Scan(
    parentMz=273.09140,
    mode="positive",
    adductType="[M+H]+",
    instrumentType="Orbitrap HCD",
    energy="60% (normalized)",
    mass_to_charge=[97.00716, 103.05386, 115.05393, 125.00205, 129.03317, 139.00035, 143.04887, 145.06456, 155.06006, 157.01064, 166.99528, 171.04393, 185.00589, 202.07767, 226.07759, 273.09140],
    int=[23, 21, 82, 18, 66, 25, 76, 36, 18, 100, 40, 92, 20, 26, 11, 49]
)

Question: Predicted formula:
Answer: C19H12O2
Question: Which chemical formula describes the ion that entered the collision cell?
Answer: C19H13O2+
Question: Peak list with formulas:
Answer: 226.07759 C18H10+
Question: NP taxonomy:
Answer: Shikimates and Phenylpropanoids; Flavonoids; Flavones
Question: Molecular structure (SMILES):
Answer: O=c1cc(-c2ccccc2)oc2c1ccc1ccccc12
Question: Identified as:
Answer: alpha-Naphthoflavone
Question: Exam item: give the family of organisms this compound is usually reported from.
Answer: Asteraceae
